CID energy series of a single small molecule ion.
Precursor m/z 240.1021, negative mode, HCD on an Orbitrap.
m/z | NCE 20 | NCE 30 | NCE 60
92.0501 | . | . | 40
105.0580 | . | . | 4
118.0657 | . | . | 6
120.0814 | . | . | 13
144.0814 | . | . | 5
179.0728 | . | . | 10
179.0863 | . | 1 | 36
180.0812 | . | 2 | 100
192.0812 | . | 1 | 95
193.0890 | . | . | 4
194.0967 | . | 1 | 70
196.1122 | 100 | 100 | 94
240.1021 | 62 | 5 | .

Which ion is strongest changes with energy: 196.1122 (C14H14N-) at the low end, 180.0812 (C13H10N-) at the high end.
Adduct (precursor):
[M-H]-
Label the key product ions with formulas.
196.1122 C14H14N-; 194.0967 C14H12N-; 192.0812 C14H10N-; 180.0812 C13H10N-; 179.0863 C14H11-; 179.0728 C13H9N-; 120.0814 C8H10N-; 92.0501 C6H6N-
From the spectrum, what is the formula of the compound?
C15H15NO2
Name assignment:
mefenamic acid
SMILES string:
Cc1cccc(Nc2ccccc2C(=O)O)c1C
